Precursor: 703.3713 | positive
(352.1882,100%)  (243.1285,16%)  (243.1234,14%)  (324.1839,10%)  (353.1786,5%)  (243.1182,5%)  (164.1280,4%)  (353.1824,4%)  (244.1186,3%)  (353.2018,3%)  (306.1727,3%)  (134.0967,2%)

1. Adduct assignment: [2M+H]+
2. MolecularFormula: C18H21N7O
3. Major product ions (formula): 352.1882 C18H22N7O+; 243.1234 C13H15N4O+
4. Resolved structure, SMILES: C1CC(Cn2cc(C3CC3)nn2)N(C(=O)c2ccnc3[nH]c(C)nc23)C1
5. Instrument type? Bruker timsTOF Pro 2
6. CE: stepped 20/40/60 eV
7. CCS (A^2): 284.2
